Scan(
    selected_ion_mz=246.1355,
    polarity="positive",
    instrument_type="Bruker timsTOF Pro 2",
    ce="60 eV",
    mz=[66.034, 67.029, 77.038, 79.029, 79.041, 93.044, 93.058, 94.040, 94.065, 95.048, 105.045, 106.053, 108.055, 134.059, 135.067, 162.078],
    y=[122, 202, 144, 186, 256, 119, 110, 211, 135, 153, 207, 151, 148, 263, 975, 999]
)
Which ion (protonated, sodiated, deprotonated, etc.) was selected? [M+H]+
Identify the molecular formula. C12H15N5O
Major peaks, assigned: 162.078 C7H8N5+; 135.067 C6H7N4+; 95.048 C6H7O+; 94.065 C6H8N+; 93.058 C6H7N+; 79.041 C5H5N+; 77.038 C6H5+; 66.034 C4H4N+
double_bond_equivalents: 8
What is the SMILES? Cc1nc2ccc(N3CC(O)C4(CC4)C3)nn2n1
